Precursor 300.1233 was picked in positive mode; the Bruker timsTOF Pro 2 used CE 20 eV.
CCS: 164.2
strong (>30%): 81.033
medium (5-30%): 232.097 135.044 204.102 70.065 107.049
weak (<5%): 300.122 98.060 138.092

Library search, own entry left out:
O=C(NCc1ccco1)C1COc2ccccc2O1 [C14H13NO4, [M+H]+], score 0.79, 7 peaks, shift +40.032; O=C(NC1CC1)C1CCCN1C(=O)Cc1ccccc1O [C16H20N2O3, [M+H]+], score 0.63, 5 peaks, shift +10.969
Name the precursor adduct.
[M+H]+
Molecular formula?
C17H17NO4
Assigned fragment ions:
232.097 C13H14NO3+; 135.044 C8H7O2+; 81.033 C5H5O+
What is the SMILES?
N(Cc1ccco1)(C(=O)C1COc2ccccc2O1)C1CC1
